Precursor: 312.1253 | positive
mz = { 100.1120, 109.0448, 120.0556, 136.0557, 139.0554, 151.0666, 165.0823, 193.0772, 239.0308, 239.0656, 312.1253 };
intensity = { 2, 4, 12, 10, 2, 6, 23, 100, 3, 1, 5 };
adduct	[M+H]+
candidate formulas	C9H22N5O3PS (-0.2 ppm), C16H14FN5O (-0.7 ppm), C10H19ClF5N3 (-2.4 ppm); 18 CHNOPSFCl formulas within 5 ppm
formula	C16H14FN5O
smiles	CC(=NNC(=O)Cn1nc2ccccc2n1)c1ccc(F)cc1
instrument	Orbitrap ID-X
collision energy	30% (normalized)
